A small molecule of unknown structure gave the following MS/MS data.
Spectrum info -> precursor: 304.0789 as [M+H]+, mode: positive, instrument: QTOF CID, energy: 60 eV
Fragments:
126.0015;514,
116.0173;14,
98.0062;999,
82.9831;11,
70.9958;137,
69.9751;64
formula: C11H17N3O3S2
rdbe: 5
groups: amide, sulfonamide, pyrrolidine
smiles: CC1CN(C(=O)c2cc(C)sn2)CC1CS(N)(=O)=O
